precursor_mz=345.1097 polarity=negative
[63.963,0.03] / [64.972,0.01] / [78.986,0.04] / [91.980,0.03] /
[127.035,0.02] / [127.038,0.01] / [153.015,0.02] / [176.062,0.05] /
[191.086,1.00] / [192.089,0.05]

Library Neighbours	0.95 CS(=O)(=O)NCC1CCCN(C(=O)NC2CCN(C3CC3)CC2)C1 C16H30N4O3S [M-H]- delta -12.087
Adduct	[M-H]-
Neutral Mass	346.1163
Candidate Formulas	C15H20F2N2O3S (+2.0 ppm), C11H19N6O5P (+4.4 ppm), C9H21Cl2FN8O (-8.6 ppm); 90 CHNOPSFCl formulas within 10 ppm
Formula	C15H20F2N2O3S
Fragments	191.086 C7H15N2O2S-; 176.062 C6H12N2O2S-; 78.986 CH3O2S-
Smiles	CS(=O)(=O)NCC1CCCN(C(=O)Cc2c(F)cccc2F)C1
Name	N-({1-[2-(2,6-difluorophenyl)acetyl]piperidin-3-yl}methyl)methanesulfonamide
Instrument	Bruker timsTOF Pro 2
Collision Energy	40 eV
Ccs	178.1
